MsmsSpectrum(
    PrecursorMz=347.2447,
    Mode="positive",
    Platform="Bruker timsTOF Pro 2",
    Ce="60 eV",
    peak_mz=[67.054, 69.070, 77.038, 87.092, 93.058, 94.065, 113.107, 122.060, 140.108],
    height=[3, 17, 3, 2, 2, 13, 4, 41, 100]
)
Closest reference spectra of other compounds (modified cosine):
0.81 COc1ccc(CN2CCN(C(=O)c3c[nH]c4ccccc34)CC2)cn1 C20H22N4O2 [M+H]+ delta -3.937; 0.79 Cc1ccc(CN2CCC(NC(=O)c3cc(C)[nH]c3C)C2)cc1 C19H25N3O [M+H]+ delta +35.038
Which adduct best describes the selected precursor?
[M+H]+
From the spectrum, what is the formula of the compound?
C19H30N4O2
Major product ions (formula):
140.108 C8H14NO+; 122.060 C7H8NO+; 69.070 C5H9+
Elucidated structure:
Cc1cc(C)c(C(=O)N2CCN(CCNC(=O)C3CCCC3)CC2)[nH]1
